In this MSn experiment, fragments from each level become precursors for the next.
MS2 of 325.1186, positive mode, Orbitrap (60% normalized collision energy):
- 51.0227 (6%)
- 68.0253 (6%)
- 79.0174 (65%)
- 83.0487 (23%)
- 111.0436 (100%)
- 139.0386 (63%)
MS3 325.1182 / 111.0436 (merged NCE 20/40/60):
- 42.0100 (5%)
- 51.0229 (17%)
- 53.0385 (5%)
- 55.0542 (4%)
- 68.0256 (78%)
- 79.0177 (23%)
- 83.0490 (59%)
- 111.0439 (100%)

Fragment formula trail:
C18H17N2O4+, minus C12H10N2O2 gives C6H7O2+
{"adduct": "[M+H]+", "formula": "C18H16N2O4", "smiles": "COC(=O)c1ccc(Cn2cnc(-c3ccc(C)cc3)cc2=O)o1"}
